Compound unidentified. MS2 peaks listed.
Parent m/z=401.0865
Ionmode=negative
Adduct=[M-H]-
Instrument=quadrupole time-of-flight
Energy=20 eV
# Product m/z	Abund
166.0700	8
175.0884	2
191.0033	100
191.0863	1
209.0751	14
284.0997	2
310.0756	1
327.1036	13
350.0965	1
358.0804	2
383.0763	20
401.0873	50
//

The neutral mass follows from [M-H]- as 401.0865 + 1.0073 = 402.0938 Da.
There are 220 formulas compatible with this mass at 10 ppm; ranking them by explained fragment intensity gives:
C18H24Cl2N2O2S +0.6 ppm, 100%
C23H16FN2O2P +1.1 ppm, 100%
C17H18N6O2S2 +1.3 ppm, 100%
Candidate C17H18N6O2S2 preferred (+1.3 ppm, RDBE 12); candidates such as C18H24Cl2N2O2S achieve the same coverage only with more heteroatom kinds.
Product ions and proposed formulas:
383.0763 C17H15N6OS2-, loss of water (H2O)
209.0751 C10H13N2OS-, loss of C7H4N4OS
191.0033 C7H3N4OS-, loss of C10H14N2OS
166.0700 C9H12NS-, loss of C8H5N5O2S
Output: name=6-methyl-2-[2-(9H-purin-6-ylsulfanyl)acetamido]-4,5,6,7-tetrahydro-1-benzothiophene-3-carboxamide; formula=C17H18N6O2S2; smiles=CC1CCc2c(sc(NC(=O)CSc3ncnc4[nH]cnc34)c2C(N)=O)C1
